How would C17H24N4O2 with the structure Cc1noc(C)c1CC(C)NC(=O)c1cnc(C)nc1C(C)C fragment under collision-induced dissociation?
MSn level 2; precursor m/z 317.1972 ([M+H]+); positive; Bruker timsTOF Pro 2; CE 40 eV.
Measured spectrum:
163.0875|100 C9H11N2O+
96.0819|25 C6H10N+
145.0770|21 C9H9N2+
94.0662|18 C6H8N+
138.0920|16 C8H12NO+
135.0927|13 C8H11N2+
122.0611|8 C7H8NO+
118.0664|7 C8H8N+
121.0772|7 C7H9N2+
81.0584|5 C5H7N+
80.0515|3 C5H6N+
Ion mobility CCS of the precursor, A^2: 174.1
